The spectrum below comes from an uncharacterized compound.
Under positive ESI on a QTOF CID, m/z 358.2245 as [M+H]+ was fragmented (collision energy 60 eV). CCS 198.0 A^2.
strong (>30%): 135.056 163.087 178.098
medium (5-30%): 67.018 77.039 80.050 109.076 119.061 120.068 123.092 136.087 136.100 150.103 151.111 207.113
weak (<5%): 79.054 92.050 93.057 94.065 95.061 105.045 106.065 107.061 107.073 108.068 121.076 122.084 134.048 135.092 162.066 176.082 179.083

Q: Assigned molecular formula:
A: C19H27N5O2
Q: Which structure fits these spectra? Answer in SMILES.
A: CCn1nc(C(=O)NCc2ccnc(N(C)C)c2)c2c1C(C)OC(C)C2
